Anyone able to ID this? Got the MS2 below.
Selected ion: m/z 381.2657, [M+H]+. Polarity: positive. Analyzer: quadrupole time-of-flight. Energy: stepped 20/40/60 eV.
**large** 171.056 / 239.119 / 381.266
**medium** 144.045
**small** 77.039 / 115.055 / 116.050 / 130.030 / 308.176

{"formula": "C23H32N4O", "smiles": "CCN(CC)C1CCN(C(=O)c2cnn(C3CCCC3)c2-c2ccccc2)C1"}
